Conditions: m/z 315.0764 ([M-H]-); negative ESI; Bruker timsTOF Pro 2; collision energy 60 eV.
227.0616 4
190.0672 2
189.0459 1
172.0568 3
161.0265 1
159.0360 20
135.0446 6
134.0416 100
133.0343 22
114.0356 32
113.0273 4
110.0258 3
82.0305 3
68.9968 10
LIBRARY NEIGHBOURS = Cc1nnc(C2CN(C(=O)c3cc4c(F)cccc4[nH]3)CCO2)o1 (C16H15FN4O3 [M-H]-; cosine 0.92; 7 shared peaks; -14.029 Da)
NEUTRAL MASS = 316.0835
FORMULA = C14H12F4N2O2
PRECURSOR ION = C14H11F4N2O2-
SMILES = O=C(c1cc2c(F)cccc2[nH]1)N1CCC(O)(C(F)(F)F)C1
NAME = 1-(4-fluoro-1H-indole-2-carbonyl)-3-(trifluoromethyl)pyrrolidin-3-ol
